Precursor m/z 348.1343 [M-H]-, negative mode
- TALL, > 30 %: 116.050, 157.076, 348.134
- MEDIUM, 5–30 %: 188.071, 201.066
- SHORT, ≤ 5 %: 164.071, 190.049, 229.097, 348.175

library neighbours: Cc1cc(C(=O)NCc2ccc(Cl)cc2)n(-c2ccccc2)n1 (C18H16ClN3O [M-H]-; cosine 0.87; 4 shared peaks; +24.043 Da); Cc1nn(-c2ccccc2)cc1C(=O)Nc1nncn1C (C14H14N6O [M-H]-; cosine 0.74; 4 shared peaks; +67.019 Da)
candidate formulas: C20H19N3O3 (-3.1 ppm), C12H26ClF2N3O2S (+3.9 ppm), C18H18F3N3O (+4.0 ppm), C11H26F2N3O3PS (+4.4 ppm); 31 CHNOPSFCl formulas within 5 ppm
formula: C20H19N3O3
fragments: 157.076 C10H9N2-; 116.050 C8H6N-
rdbe: 13
smiles: O(CC)C(=O)c1cccc(NC(=O)c2cc(C)nn2-c2ccccc2)c1
name: ETHYL 3-(3-METHYL-1-PHENYL-1H-PYRAZOLE-5-AMIDO)BENZOATE
instrument: Orbitrap ID-X
collision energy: 20% (normalized)
